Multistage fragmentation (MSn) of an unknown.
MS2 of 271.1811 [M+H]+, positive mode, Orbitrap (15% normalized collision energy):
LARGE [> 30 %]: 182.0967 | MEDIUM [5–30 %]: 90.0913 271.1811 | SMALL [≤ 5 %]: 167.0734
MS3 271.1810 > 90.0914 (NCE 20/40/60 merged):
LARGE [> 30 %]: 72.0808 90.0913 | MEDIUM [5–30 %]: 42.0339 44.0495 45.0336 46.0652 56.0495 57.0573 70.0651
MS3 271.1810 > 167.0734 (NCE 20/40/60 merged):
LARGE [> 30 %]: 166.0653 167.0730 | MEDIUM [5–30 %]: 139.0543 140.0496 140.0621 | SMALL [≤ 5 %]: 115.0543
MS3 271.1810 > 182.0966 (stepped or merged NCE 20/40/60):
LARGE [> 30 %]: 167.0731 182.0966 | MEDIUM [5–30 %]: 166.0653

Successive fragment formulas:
C17H23N2O+ -(C13H11N)-> C4H12NO+
C17H23N2O+ -(C5H14NO)-> C12H9N+
C17H23N2O+ -(C4H11NO)-> C13H12N+
From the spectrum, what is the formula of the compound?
C17H22N2O
Likely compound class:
Benzylethers
Elucidated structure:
CN(C)CCOC(C)(c1ccccc1)c1ccccn1
Library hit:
UNII-WC177DTO9Q
